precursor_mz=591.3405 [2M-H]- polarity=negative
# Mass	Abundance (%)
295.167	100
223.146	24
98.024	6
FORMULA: C15H24N2O4
SMILES: O=C(O)CCNC(=O)C1CC(=O)N(C2CCCCCC2)C1
INSTRUMENT: Bruker timsTOF Pro 2
COLLISION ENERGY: stepped 20/40/60 eV
CCS: 233.0
